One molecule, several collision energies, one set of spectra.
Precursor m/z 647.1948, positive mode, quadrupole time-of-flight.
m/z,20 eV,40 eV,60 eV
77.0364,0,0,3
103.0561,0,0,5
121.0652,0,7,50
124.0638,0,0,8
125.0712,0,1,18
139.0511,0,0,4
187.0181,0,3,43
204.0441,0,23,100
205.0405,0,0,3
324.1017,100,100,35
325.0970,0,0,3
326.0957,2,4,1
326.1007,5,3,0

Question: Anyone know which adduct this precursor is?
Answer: [2M+H]+
Question: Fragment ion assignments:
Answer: 125.0712 C6H9N2O+, 121.0652 C8H9O+
Question: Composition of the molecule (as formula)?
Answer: C14H17N3O4S
Question: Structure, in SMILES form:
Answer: c1cc(O)cc(C(C)NS(=O)(=O)c2cnn3c2OCCC3)c1
